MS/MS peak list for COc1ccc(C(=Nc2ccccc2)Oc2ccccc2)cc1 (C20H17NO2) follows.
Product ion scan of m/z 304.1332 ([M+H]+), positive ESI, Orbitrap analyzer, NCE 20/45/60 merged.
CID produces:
peakList = [
    (53.0385, 2),
    (77.0385, 5),
    (95.0489, 20),
    (135.0439, 4),
    (167.0729, 5),
    (195.0678, 8),
    (210.0915, 100),
    (304.1358, 61)
]
